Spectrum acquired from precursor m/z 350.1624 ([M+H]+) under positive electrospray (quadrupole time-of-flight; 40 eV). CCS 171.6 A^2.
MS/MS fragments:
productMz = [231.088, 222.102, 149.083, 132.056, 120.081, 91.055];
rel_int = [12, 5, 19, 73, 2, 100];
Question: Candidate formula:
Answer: C19H19N5O2
Question: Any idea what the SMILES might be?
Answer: O=C(NCc1nc2cccnc2[nH]1)C1CC(=O)N(Cc2ccccc2)C1
